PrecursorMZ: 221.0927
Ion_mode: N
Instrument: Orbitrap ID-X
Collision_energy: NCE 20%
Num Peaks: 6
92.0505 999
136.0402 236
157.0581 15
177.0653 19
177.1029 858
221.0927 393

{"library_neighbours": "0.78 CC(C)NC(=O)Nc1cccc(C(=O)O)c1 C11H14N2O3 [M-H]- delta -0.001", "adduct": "[M-H]-", "formula": "C11H14N2O3", "fragments": "177.1029 C10H13N2O-; 136.0402 C7H6NO2-; 92.0505 C6H6N-", "smiles": "CC(C)NC(=O)Nc1ccc(C(=O)O)cc1"}
